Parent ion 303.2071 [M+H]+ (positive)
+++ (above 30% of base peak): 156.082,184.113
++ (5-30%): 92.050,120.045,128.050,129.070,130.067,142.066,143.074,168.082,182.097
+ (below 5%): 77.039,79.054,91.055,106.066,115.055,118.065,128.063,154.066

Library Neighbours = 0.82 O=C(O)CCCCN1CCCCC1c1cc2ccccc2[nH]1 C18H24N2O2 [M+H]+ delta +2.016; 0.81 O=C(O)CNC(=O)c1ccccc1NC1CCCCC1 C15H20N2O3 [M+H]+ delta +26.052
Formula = C18H26N2O2
Smiles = CC1(O)CCN(C(=O)c2ccccc2NC2CCCCC2)C1
Instrument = Bruker timsTOF Pro 2
Collision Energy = 60 eV
Ccs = 172.8
